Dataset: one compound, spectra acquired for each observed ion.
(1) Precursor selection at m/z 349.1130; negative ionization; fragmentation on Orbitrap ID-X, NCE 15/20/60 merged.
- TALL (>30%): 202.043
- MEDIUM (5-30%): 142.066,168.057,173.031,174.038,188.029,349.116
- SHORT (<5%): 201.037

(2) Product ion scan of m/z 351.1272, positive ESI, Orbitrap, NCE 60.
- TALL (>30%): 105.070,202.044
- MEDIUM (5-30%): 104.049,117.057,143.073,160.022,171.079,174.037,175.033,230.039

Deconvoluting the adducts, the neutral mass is 350.1203 from 349.1130 as [M-H]-, 350.1199 from 351.1272 as [M+H]+.
FORMULA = C19H18N4OS
FRAGMENTS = from the [M-H]- precursor, 188.029 C9H6N3S-; 174.038 C10H8NS-; 142.066 C10H8N-
SMILES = Cc1ccc(CNC(=O)CSc2ccc(-c3ccncc3)nn2)cc1
